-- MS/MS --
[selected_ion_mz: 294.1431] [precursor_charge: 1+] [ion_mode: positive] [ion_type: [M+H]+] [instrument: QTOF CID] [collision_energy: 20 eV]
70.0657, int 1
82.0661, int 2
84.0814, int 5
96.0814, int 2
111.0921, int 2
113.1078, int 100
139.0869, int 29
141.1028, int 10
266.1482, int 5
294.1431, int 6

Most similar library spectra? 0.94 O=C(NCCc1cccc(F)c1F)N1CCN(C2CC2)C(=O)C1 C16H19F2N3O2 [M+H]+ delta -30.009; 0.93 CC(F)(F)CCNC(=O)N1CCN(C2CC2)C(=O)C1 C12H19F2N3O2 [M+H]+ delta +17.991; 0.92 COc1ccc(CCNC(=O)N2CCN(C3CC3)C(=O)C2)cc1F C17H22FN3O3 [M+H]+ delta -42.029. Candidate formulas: C13H22F2NO2P (+0.7 ppm), C9H19F4N3O3 (-1.5 ppm), C12H18F3N3O2 (+2.4 ppm), C14H19N3O4 (-5.9 ppm); 18 CHNOPSFCl formulas within 10 ppm. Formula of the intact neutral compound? C12H18F3N3O2. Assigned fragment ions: 266.1482 C11H19F3N3O+; 141.1028 C7H13N2O+; 139.0869 C7H11N2O+; 113.1078 C6H13N2+; 84.0814 C5H10N+. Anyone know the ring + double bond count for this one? 4. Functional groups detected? lactam, urea, piperazine, trifluoromethyl. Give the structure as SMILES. O=C(NC(C)CC(F)(F)F)N1CCN(C2CC2)C(=O)C1.
